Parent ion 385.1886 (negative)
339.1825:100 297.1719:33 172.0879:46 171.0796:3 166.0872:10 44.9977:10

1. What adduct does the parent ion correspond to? [M+HCOO]-
2. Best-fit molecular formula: C19H24N4O2
3. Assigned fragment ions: 339.1825 C19H23N4O2-, 297.1719 C17H21N4O-, 172.0879 C10H10N3-, 171.0796 C10H9N3-, 166.0872 C9H12NO2-
4. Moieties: amide; benzene ring; pyrazole
5. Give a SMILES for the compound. CC(=O)NC1(C(=O)Nc2cc(C)n(-c3ccccc3)n2)CCCCC1
6. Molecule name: 1-acetamido-N-(5-methyl-1-phenyl-1H-pyrazol-3-yl)cyclohexane-1-carboxamide
7. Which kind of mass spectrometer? Orbitrap ID-X, MSn scans merged into one pseudo-MS2
8. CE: stepped or merged NCE 15/20/40/60
